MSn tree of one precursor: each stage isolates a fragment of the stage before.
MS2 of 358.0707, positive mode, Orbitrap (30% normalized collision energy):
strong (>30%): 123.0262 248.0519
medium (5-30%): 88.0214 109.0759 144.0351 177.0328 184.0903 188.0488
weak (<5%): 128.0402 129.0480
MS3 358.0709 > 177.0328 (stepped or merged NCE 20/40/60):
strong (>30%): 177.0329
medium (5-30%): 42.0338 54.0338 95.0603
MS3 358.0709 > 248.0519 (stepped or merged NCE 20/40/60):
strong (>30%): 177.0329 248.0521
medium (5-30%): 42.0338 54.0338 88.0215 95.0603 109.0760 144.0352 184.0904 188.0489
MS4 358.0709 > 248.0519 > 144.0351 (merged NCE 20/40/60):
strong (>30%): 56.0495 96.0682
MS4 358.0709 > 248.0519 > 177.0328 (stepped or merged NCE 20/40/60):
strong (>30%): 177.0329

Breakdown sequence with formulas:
C14H20N3O2S3+ -(C6H6S)-> C8H14N3O2S2+
{"adduct": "[M+H]+", "formula": "C14H19N3O2S3", "smiles": "c1ccsc1C1CCN(S(=O)(=O)c2cn(C)c(C)n2)CCS1"}
